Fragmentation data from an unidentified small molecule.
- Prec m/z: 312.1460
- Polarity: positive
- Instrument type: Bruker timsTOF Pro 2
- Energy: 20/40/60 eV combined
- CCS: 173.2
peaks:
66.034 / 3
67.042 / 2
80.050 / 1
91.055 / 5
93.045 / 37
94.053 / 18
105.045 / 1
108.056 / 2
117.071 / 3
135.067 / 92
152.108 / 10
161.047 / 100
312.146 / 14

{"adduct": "[M+H]+", "formula": "C16H17N5O2", "groups": "alcohol; urea; benzene ring; pyridine", "smiles": "O=C(Nc1nnc2ccccn12)NC(CO)Cc1ccccc1"}
